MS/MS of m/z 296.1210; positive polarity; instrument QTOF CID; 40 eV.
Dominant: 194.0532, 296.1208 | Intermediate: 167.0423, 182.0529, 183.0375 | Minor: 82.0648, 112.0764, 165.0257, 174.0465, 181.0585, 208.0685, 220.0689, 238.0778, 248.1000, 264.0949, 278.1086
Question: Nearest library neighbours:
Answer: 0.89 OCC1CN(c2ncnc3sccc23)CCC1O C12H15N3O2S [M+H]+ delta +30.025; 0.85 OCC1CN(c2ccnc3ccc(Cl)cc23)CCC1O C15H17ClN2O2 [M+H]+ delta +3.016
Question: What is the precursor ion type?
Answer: [M+H]+
Question: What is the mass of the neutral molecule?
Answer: 295.1132
Question: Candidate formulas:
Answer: C14H15F2N3O2 (+1.7 ppm), C9H16ClF2N7 (+4.6 ppm), C17H14FN3O (+5.5 ppm), C14H18FN3OS (-5.9 ppm); 28 CHNOPSFCl formulas within 10 ppm
Question: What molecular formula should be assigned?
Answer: C14H15F2N3O2
Question: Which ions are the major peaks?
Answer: 208.0685 C10H8F2N3+; 194.0532 C9H6F2N3+; 182.0529 C8H6F2N3+; 167.0423 C8H5F2N2+; 112.0764 C6H10NO+
Question: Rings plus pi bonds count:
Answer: 8
Question: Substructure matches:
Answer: alcohol; benzene ring; piperidine; pyrimidine; aryl fluoride
Question: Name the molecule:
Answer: 1-(7,8-difluoroquinazolin-4-yl)-3-(hydroxymethyl)piperidin-4-ol
Question: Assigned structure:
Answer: OCC1CN(c2ncnc3c(F)c(F)ccc23)CCC1O
